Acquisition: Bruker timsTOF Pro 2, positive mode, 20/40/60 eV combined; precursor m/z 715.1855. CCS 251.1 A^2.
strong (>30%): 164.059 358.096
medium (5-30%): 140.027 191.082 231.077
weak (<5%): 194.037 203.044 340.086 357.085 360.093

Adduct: [2M+H]+
Formula: C18H16ClN3O3
Rdbe: 12
Smiles: O=C1COc2cc(NC3CCN(c4cccc(Cl)c4)C3=O)ccc2N1
Name: 7-{[1-(3-chlorophenyl)-2-oxopyrrolidin-3-yl]amino}-3,4-dihydro-2H-1,4-benzoxazin-3-one
